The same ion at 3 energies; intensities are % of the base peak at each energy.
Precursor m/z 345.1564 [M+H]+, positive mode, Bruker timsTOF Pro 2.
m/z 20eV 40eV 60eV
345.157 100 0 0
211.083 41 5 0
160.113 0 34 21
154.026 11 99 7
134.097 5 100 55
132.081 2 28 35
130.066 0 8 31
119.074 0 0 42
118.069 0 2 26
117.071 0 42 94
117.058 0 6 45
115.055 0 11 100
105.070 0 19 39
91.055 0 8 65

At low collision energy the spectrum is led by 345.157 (C17H21N4O4+); at high energy, 115.055 (C9H7+) takes over.
Formula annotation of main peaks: 211.083 C8H11N4O3+; 160.113 C11H14N+; 154.026 C5H4N3O3+; 134.097 C9H12N+; 132.081 C9H10N+; 130.066 C9H8N+; 119.074 C8H9N+; 117.071 C9H9+. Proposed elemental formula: C17H20N4O4. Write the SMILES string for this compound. Cc1ccccc1C1CN(C(=O)c2n[nH]c(C)c2[N+](=O)[O-])C(C)CO1. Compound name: 5-methyl-4-(5-methyl-4-nitro-1H-pyrazole-3-carbonyl)-2-(2-methylphenyl)morpholine.
